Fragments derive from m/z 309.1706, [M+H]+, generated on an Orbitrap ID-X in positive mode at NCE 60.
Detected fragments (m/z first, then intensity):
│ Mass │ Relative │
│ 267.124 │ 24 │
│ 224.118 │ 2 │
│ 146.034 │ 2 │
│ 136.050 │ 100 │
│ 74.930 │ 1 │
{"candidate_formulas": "C8H18F2N10O (0.0 ppm), C18H20N4O (-1.3 ppm), C17H24O5 (+3.1 ppm), C15H29FOS2 (-3.4 ppm), C15H21FN4O2 (-5.0 ppm); 13 CHNOPSFCl formulas within 5 ppm", "formula": "C18H20N4O", "precursor_ion": "C18H21N4O+", "neutral_losses": "C3H6 (propene) to 267.124", "groups": "aniline nitrogen; benzene ring; pyridine", "smiles": "Cc1cc(C)cc(Nc2nc3ccncc3n(C(C)C)c2=O)c1", "name": "2-[(3,5-DIMETHYLPHENYL)AMINO]-4-(PROPAN-2-YL)-3H,4H-PYRIDO[3,4-B]PYRAZIN-3-ONE"}
